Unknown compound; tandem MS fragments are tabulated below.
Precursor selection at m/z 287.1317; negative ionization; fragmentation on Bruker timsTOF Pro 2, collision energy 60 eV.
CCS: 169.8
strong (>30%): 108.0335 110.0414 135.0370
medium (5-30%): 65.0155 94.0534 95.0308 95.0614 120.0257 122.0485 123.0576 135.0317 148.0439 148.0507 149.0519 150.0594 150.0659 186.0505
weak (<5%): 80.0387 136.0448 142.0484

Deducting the [M-H]- adduct from the precursor gives 287.1317 + 1.0073 = 288.1390 Da.
Of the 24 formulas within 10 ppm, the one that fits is C15H17FN4O (+1.2 ppm, RDBE 9).
Formulas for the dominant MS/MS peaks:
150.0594 C8H7FN2-, loss of C7H9N2O
149.0519 C8H6FN2-, loss of C7H10N2O
148.0439 C8H5FN2-, loss of C7H11N2O
135.0370 C7H4FN2-, loss of C8H12N2O
110.0414 C6H5FN-, loss of C9H11N3O
108.0335 C5H4N2O-, loss of C10H12FN2
95.0614 C5H7N2-, loss of C10H9FN2O
95.0308 C6H4F-, loss of C9H12N4O
94.0534 C5H6N2-, loss of C10H10FN2O
These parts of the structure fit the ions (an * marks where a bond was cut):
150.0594 *N1CCN(*)c2cc(F)ccc21
149.0519 *N1CCN(*)c2cc(F)ccc21
148.0439 *N1CCN(*)c2cc(F)ccc21
108.0335 *Cc1nc(C(*)=O)c[nH]1
The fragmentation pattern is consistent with CCc1nc(C(=O)N2CCN(C)c3cc(F)ccc32)c[nH]1, formula C15H17FN4O.
